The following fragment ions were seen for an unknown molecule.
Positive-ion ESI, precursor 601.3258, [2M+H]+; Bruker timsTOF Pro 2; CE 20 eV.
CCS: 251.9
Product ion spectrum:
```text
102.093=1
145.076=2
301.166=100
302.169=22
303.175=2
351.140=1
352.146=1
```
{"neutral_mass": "300.1586", "formula": "C16H20N4O2", "rdbe": "9", "smiles": "CC1CN(C(=O)NCc2ccc(-c3ccn[nH]3)cc2)CCO1", "name": "2-methyl-N-{[4-(1H-pyrazol-5-yl)phenyl]methyl}morpholine-4-carboxamide"}
